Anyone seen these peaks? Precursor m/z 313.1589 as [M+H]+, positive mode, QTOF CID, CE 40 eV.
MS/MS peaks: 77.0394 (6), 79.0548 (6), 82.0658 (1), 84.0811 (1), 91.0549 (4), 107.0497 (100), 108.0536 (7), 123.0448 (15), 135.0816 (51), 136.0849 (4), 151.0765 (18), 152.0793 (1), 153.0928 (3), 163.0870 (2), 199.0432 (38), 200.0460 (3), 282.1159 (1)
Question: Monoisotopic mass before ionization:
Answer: 312.1508
Question: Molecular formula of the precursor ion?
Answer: C15H25N2O3S+
Question: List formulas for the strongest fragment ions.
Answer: 199.0432 C9H11O3S+, 135.0816 C9H11O+, 107.0497 C7H7O+, 79.0548 C6H7+, 77.0394 C6H5+
Question: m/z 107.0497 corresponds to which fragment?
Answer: C7H7O+
Question: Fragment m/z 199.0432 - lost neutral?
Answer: C6H14N2
Question: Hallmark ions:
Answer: 77.0394 = phenyl
Question: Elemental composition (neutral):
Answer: C15H24N2O3S
Question: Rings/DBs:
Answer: 5
Question: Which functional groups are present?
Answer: secondary amine; sulfonamide; benzene ring; piperidine
Question: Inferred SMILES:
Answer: c1cc(S(=O)(=O)N2CCCC(NC)C2)c(C)cc1OCC
